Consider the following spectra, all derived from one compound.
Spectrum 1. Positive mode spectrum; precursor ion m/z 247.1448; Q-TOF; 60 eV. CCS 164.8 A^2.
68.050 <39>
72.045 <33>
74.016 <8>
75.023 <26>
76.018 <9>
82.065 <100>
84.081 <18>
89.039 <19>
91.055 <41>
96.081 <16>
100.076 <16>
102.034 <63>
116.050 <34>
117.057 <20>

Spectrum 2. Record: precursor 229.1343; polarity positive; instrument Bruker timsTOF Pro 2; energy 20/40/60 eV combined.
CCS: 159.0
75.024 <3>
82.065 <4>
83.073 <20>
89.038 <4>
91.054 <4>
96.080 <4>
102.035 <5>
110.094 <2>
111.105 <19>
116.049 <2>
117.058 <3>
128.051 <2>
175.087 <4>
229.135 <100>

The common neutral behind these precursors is 246.1375 from 247.1448 as [M+H]+, 246.1376 from 229.1343 as [M+H-H2O]+.
Q: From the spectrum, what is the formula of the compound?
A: C14H18N2O2
Q: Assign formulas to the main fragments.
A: from the [M+H-H2O]+ precursor, 111.105 C7H13N+, 102.035 C7H4N+, 96.080 C6H10N+, 83.073 C5H9N+, 82.065 C5H8N+
Q: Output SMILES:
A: N#Cc1cccc(OCCN2CCC(O)CC2)c1
